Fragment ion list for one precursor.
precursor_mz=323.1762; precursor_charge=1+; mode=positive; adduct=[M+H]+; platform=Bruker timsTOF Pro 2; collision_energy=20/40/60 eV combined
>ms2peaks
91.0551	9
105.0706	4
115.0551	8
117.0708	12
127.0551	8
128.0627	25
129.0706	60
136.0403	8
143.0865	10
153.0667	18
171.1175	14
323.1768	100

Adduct [M+H]+ -> M = 323.1762 - 1.0073 = 322.1689 Da
Taking C20H22N2O2 from the 27 candidates at 10 ppm (+2.5 ppm error, RDBE 11).
Diagnostic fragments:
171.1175 C13H15+, loss of C7H8N2O2
153.0667 C7H9N2O2+, loss of C13H14
143.0865 C11H11+, loss of C9H12N2O2
129.0706 C10H9+, loss of C10H14N2O2
128.0627 C10H8+, loss of C10H15N2O2
117.0708 C9H9+, loss of C11H14N2O2
91.0551 C7H7+, loss of C13H16N2O2; benzyl/tropylium
Portions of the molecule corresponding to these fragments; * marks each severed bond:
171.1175 *C1C2CCC1Cc1ccccc1C2
153.0667 *NC(=O)c1ocnc1C1CC1
Final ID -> O=C(NC1C2CCC1Cc1ccccc1C2)c1ocnc1C1CC1 | C20H22N2O2
Stereo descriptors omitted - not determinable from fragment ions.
